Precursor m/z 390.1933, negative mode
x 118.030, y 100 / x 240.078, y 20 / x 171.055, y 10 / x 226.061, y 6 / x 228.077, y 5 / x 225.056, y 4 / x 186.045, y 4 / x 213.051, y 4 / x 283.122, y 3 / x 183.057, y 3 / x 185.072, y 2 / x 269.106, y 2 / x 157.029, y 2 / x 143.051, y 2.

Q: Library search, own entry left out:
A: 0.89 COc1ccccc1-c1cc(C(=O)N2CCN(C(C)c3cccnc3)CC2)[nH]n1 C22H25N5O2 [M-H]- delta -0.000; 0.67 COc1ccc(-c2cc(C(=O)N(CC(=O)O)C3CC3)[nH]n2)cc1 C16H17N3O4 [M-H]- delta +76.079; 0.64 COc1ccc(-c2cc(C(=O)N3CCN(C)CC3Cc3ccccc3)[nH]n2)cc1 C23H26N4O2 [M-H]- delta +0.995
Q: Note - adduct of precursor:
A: [M-H]-
Q: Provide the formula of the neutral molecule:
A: C22H25N5O2
Q: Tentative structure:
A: COc1ccccc1-c1cc(C(=O)N2CCN(C(C)c3ccccn3)CC2)[nH]n1
Q: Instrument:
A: Bruker timsTOF Pro 2
Q: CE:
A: 60 eV
Q: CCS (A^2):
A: 209.7
